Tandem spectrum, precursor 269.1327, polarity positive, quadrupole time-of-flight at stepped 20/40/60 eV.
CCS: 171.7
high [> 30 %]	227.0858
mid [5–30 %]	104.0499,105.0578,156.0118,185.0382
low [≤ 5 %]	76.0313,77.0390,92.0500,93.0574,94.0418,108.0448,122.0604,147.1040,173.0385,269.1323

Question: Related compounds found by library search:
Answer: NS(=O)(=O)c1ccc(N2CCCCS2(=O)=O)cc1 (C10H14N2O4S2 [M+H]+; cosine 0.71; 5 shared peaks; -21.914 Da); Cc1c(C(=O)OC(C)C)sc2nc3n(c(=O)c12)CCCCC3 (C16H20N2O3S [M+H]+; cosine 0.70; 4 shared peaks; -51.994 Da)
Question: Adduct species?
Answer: [M+H]+
Question: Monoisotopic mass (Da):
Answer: 268.1245
Question: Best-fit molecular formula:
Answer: C13H20N2O2S
Question: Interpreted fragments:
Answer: 227.0858 C10H15N2O2S+, 185.0382 C7H9N2O2S+, 156.0118 C6H6NO2S+, 105.0578 C7H7N+, 104.0499 C7H6N+
Question: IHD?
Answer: 5
Question: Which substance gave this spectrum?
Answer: 4-[(but-3-en-1-yl)amino]-N-(propan-2-yl)benzene-1-sulfonamide
Question: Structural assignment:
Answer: C=CCCNc1ccc(S(=O)(=O)NC(C)C)cc1
